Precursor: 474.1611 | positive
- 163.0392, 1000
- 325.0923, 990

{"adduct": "[M+NH4]+", "formula": "C20H24O12", "class": "Coumarins and derivatives / Coumarin glycosides", "smiles": "O=c1ccc2ccc(OC3OC(COC4OCC(O)C(O)C4O)C(O)C(O)C3O)cc2o1", "instrument": "Orbitrap ID-X", "collision_energy": "NCE 20"}
